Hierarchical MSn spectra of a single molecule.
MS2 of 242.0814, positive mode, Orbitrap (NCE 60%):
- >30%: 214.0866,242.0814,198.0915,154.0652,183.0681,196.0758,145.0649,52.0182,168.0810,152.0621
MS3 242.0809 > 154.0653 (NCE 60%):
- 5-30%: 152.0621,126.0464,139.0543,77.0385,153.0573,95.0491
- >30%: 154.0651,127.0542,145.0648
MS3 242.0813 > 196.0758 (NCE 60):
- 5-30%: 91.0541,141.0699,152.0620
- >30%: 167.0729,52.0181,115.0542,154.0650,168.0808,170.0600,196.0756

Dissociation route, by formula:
C14H12NO3+ -(C3H4O3)-> C11H8N+
C14H12NO3+ -(CH2O2)-> C13H10NO+
ADDUCT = [M+H]+
FORMULA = C14H11NO3
SMILES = O=C(O)c1cncc(-c2ccc3c(c2)CCO3)c1
